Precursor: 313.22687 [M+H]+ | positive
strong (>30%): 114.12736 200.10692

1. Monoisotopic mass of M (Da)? 312.2202
2. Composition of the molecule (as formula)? C20H28N2O
3. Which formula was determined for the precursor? C20H29N2O+
4. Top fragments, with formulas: 200.10692 C13H14NO+, 114.12736 C7H16N+
5. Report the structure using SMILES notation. CCc1ccc2[nH]c(C)c(CN3CCCCC3CC)c(=O)c2c1
6. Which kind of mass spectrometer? Orbitrap ID-X
7. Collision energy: NCE 30%
